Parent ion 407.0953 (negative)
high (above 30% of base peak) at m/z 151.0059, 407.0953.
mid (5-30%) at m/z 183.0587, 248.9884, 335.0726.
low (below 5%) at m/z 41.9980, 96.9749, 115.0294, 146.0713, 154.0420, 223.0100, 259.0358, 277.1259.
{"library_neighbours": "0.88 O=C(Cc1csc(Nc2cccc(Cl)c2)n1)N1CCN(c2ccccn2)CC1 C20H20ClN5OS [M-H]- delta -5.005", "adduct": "[M-H]-", "formula": "C18H21ClN4O3S", "smiles": "CCOC(=O)N1CCN(C(=O)Cc2csc(Nc3cccc(Cl)c3)n2)CC1", "instrument": "Orbitrap ID-X", "collision_energy": "NCE 20/45/60 merged"}
